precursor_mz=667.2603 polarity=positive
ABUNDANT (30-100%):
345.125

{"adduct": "[2M+Na]+", "formula": "C16H22N2O3S", "instrument": "Bruker timsTOF Pro 2", "collision_energy": "20 eV", "ccs": "262.4"}
